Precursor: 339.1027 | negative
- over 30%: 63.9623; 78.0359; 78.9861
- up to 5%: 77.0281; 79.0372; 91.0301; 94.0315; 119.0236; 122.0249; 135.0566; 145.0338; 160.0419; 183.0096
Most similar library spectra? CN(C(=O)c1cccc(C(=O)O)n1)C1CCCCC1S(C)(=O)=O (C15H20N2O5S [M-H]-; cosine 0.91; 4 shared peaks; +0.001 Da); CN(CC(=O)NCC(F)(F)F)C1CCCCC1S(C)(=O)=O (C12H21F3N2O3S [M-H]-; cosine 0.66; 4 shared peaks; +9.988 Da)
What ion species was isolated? [M-H]-
Neutral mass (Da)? 340.1093
Which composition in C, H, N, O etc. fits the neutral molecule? C15H20N2O5S
Deduce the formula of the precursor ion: C15H19N2O5S-
Annotate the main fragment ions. 145.0338 C6H9O2S-; 135.0566 C7H7N2O-; 78.9861 CH3O2S-; 78.0359 C5H4N-; 63.9623 O2S-
Which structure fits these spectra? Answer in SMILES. c1(C(=O)O)ccc(C(=O)N(C)C2CCCCC2S(C)(=O)=O)cn1
MS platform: Bruker timsTOF Pro 2
Collision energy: 60 eV
CCS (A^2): 188.4
